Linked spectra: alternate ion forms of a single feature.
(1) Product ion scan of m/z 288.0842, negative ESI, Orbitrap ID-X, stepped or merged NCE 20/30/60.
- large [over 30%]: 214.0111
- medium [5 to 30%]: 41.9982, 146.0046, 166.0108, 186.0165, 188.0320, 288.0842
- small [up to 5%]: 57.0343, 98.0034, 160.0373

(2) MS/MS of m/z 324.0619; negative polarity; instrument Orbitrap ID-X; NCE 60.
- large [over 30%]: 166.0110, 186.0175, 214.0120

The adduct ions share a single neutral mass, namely 289.0915 from 288.0842 as [M-H]-; 289.0925 from 324.0619 as [M+Cl]-.
{"formula": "C13H14F3NO3", "fragments": "from the [M+Cl]- precursor, 214.0120 C9H3F3NO2-; 186.0175 C8H3F3NO-; 166.0110 C8H2F2NO-", "smiles": "CC(C)(C)OC(=O)Nc1cc(C=O)cc(C(F)(F)F)c1"}
